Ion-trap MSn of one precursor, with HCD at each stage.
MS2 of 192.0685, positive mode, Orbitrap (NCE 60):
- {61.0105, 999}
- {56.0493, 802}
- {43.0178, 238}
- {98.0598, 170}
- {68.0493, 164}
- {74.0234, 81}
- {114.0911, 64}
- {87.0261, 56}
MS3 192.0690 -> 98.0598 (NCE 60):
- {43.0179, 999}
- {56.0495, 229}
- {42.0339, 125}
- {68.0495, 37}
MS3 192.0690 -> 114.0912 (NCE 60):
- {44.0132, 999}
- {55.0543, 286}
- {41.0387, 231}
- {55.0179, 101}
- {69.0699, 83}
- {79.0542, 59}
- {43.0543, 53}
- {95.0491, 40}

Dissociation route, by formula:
C7H14NO3S+ -(C2H6O2S)-> C5H8NO+
1. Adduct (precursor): [M+H]+
2. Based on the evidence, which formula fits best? C7H13NO3S
3. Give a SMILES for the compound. CSCCC(NC(C)=O)C(=O)O
4. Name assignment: N-Acetyl-L-methionine
